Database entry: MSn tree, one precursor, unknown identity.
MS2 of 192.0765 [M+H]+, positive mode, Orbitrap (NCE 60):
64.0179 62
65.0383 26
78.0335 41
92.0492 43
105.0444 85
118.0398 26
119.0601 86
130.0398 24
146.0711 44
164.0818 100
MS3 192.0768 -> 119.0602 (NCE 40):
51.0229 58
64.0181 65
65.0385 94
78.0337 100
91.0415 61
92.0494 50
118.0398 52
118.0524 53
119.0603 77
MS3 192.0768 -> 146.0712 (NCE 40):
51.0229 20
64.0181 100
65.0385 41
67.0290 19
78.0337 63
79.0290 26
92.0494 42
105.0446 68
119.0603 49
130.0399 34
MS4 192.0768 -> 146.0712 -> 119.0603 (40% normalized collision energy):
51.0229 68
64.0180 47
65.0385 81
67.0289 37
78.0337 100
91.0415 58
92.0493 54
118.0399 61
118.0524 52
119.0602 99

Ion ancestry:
C9H10N3O2+ -(CH2O2)-> C8H8N3+ -(CHN)-> C7H7N2+
Chemical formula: C9H9N3O2. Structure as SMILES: Cc1nn(C)c2nc(C(=O)O)ccc12.
